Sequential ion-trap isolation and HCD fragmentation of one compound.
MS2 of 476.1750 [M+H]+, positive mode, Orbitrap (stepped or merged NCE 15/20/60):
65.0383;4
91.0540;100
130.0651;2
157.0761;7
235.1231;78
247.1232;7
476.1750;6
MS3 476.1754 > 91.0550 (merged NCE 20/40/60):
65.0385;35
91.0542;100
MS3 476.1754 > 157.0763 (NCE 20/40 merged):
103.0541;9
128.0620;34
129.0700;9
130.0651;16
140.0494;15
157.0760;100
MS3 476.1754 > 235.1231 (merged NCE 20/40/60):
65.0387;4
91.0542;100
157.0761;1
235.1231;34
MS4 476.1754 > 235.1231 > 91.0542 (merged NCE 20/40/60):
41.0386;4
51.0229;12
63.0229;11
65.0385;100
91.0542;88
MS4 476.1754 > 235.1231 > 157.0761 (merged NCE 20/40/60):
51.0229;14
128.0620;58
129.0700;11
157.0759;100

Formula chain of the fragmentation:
C25H26N5O3S+ -(C18H19N5O3S)-> C7H7+
C25H26N5O3S+ -(C15H17N3O3S)-> C10H9N2+
C25H26N5O3S+ -(C9H11N3O3S)-> C16H15N2+ -(C9H8N2)-> C7H7+
C25H26N5O3S+ -(C9H11N3O3S)-> C16H15N2+ -(C6H6)-> C10H9N2+
Predicted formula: C25H25N5O3S
Give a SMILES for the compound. NS(=O)(=O)c1cccc(CNC(=O)NCc2cn(Cc3ccccc3)nc2-c2ccccc2)c1
